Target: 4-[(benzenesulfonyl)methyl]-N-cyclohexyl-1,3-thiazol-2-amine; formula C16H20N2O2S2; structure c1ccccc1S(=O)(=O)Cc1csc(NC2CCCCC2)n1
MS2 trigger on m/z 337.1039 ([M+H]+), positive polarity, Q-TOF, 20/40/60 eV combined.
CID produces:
MZ  Intensity  Annotation
337.104  100  C16H21N2O2S2+
197.097  8
195.096  87  C10H15N2S+
170.028  4
153.072  15
138.048  5
115.019  7
113.017  84  C4H5N2S+
103.055  4
86.006  8  C3H4NS+
83.086  12  C6H11+
72.003  3
70.995  12
69.045  3
